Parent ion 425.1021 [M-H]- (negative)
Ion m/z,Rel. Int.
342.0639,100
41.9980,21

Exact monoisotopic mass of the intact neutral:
426.1095
Candidate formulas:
C21H19ClN4O4 (-0.2 ppm), C13H23ClN6O6S (+1.3 ppm), C18H28ClFO4S2 (-1.8 ppm), C27H22OS2 (-4.3 ppm); 135 CHNOPSFCl formulas within 5 ppm
What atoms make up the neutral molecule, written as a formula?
C21H19ClN4O4
For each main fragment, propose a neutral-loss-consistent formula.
342.0639 C17H13ClN3O3-; 41.9980 CNO-
Please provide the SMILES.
COc1cc2nccc(Oc3ccc(NC(=O)NC4CC4)c(Cl)c3)c2cc1C(N)=O
Which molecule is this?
Lenvatinib
Instrument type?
Orbitrap ID-X
Which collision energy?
NCE 15
